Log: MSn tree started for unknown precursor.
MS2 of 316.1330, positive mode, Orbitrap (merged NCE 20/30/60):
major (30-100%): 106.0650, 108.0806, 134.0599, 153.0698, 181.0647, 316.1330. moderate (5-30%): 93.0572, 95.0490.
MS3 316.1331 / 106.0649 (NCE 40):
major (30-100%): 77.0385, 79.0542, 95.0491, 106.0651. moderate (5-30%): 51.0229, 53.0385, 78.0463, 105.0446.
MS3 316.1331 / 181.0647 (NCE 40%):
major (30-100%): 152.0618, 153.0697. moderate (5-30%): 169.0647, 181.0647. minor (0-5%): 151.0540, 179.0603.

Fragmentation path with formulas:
C21H18NO2+, minus C14H10O2 gives C7H8N+
C21H18NO2+, minus C8H9NO gives C13H9O+
{"adduct": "[M+H]+", "formula": "C21H17NO2", "smiles": "CN(C(=O)Cc1coc2ccc3ccccc3c12)c1ccccc1"}
